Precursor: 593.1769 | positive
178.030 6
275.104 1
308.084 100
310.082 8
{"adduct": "[2M+Na]+", "formula": "C15H15N3OS", "smiles": "O=C1C(Sc2nncc3ccccc23)CCN1C1CC1", "instrument": "Bruker timsTOF Pro 2", "collision_energy": "20/40/60 eV combined", "ccs": "236.5"}
